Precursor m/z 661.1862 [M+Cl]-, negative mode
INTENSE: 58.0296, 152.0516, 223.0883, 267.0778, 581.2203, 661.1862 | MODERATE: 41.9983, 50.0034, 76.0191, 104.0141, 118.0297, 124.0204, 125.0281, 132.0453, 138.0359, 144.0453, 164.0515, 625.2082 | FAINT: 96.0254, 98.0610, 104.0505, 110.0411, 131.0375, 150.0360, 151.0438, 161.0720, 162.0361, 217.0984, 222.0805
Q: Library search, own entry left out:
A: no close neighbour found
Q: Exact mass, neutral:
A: 626.2188
Q: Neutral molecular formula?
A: C31H32F2N4O8
Q: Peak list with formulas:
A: 581.2203 C30H31F2N4O6-; 267.0778 C15H11N2O3-; 223.0883 C11H12FN2O2-; 152.0516 C8H7FNO-; 132.0453 C8H6NO-; 104.0141 C6H2NO-; 76.0191 C5H2N-; 58.0296 C2H4NO-
Q: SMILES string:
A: OC(=O)c1cn(C2CC2)c2cc(N3CCC(O)(COc4ccc(N5CC(CNC(C)=O)OC5=O)cc4F)CC3)c(F)cc2c1=O
Q: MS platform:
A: Orbitrap ID-X, MSn scans merged into one pseudo-MS2
Q: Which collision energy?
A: NCE 20/30/40/60 merged
